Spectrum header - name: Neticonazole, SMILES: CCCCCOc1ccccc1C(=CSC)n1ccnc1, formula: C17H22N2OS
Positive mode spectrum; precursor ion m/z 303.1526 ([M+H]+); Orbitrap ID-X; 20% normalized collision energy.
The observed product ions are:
61.0104 ... 17
69.0445 ... 100 <C3H5N2+>
71.0853 ... 9 <C5H11+>
137.0419 ... 19 <C8H9S+>
165.0370 ... 68 <C9H9OS+>
187.1121 ... 12 <C13H15O+>
303.1540 ... 32 <C17H23N2OS+>
